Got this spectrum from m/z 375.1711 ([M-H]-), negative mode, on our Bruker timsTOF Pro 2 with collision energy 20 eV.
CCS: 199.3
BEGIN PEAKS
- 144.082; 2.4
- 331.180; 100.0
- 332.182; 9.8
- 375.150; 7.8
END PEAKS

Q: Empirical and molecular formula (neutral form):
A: C23H24N2O3
Q: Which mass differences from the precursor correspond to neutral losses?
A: CO2 (carbon dioxide) to 331.180
Q: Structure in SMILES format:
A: Cc1cccc2c(CC(=O)N3CCC(C(=O)O)(c4ccccc4)CC3)c[nH]c12
